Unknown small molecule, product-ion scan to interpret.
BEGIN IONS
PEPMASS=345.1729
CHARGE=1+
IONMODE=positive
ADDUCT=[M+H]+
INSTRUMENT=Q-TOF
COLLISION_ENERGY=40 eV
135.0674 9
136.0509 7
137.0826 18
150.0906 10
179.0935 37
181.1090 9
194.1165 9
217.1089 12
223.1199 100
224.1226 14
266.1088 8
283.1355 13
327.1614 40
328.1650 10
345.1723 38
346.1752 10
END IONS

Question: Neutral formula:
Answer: C18H21FN4O2
Question: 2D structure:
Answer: OC1CC(c2ccc(F)cc2)N(c2ccnc(N3CCOCC3)n2)C1
Question: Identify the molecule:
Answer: 5-(4-fluorophenyl)-1-[2-(morpholin-4-yl)pyrimidin-4-yl]pyrrolidin-3-ol
